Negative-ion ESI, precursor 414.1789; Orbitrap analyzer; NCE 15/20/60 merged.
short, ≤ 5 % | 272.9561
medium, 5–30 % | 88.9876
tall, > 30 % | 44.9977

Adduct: [M+HCOO]-
Candidate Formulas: C14H26F3N5OS (-0.9 ppm), C19H23N5O3 (+1.6 ppm), C16H27ClF3N3O (+3.3 ppm); 25 CHNOPSFCl formulas within 5 ppm
Formula: C19H23N5O3
Precursor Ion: C20H24N5O5-
Smiles: O=C(c1cn(CC2CC(=O)N(Cc3ccccc3)C2)nn1)N1CCOCC1
Name: 1-benzyl-4-{[4-(morpholine-4-carbonyl)-1H-1,2,3-triazol-1-yl]methyl}pyrrolidin-2-one
